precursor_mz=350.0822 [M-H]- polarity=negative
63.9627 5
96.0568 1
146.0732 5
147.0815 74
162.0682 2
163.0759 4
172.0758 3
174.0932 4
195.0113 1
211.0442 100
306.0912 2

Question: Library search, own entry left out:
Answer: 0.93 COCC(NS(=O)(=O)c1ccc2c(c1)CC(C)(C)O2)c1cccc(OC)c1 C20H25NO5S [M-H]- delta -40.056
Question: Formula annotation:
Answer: C15H17N3O5S
Question: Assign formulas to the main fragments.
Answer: 211.0442 C10H11O3S-; 147.0815 C10H11O-; 63.9627 O2S-
Question: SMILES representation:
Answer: Cn1ncc(NS(=O)(=O)c2ccc3c(c2)CC(C)(C)O3)c1C(=O)O
Question: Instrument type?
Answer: Bruker timsTOF Pro 2
Question: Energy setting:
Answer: 60 eV
Question: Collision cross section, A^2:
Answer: 173.3
